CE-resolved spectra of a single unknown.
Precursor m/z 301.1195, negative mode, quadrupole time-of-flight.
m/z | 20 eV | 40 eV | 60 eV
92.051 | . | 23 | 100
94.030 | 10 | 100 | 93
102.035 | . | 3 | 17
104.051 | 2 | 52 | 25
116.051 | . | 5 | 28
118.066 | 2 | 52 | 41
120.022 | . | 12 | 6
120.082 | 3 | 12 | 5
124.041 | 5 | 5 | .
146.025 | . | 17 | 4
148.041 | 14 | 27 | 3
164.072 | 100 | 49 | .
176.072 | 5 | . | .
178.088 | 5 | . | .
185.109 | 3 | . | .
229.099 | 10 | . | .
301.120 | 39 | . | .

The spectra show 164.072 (C9H10NO2-) as the strongest signal at low energy, with 92.051 (C6H6N-) taking its place at high energy.
{"adduct": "[M-H]-", "fragments": "229.099 C13H13N2O2-; 164.072 C9H10NO2-; 148.041 C8H6NO2-; 146.025 C8H4NO2-; 120.082 C8H10N-; 120.022 C7H4O2-; 118.066 C8H8N-; 116.051 C8H6N-", "formula": "C16H18N2O4", "smiles": "CCN(Cc1noc2c1COCC2)c1cccc(C(=O)O)c1"}
